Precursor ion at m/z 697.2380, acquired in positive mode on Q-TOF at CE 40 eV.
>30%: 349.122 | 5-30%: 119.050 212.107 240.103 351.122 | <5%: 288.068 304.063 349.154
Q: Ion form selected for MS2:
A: [2M+H]+
Q: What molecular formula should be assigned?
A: C17H20N2O4S
Q: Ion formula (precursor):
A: C34H41N4O8S2+
Q: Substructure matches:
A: amide; methoxy; sulfonamide; benzene ring
Q: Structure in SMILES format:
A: COc1ccc(NC(=O)c2cccc(C)c2)cc1S(=O)(=O)N(C)C
